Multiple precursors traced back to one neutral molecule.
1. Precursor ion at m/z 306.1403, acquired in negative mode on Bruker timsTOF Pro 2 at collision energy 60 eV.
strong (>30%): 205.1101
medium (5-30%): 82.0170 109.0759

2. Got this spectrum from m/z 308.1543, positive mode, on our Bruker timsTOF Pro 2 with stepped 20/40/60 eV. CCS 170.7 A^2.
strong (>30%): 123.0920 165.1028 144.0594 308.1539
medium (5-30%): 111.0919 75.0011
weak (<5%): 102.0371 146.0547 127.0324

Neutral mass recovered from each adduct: 307.1476 from 306.1403 as [M-H]-; 307.1470 from 308.1543 as [M+H]+.
Chemical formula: C14H21N5OS. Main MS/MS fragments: from the [M-H]- precursor, 109.0759 C6H9N2-. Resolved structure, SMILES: CCCc1nnc(NC(=O)CCc2c(C)nn(C)c2C)s1.
